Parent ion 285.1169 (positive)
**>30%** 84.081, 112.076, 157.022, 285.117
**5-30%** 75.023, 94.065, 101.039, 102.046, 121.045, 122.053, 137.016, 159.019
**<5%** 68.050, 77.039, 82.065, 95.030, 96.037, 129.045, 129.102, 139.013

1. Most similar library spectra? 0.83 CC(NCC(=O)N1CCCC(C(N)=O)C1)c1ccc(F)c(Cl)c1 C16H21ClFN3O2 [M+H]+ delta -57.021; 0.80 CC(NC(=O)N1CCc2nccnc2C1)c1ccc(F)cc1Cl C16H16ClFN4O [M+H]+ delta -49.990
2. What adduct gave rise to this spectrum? [M+H]+
3. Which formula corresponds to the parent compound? C14H18ClFN2O
4. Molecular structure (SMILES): CC(NC(=O)C1CCNCC1)c1ccc(Cl)c(F)c1
5. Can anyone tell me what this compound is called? N-[1-(4-chloro-3-fluorophenyl)ethyl]piperidine-4-carboxamide
6. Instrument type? Bruker timsTOF Pro 2
7. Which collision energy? stepped 20/40/60 eV
8. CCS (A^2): 171.1
